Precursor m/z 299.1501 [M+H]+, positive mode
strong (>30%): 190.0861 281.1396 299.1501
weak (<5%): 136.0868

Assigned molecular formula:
C16H18N4O2
Which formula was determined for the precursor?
C16H19N4O2+
Functional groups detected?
lactam, benzene ring, pyrimidine
Identify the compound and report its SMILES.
Cc1cnc(NCCN2Cc3ccccc3OCC2=O)nc1
Compound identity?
4-{2-[(5-methylpyrimidin-2-yl)amino]ethyl}-2,3,4,5-tetrahydro-1,4-benzoxazepin-3-one
MS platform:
Orbitrap ID-X
CE:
NCE 20%
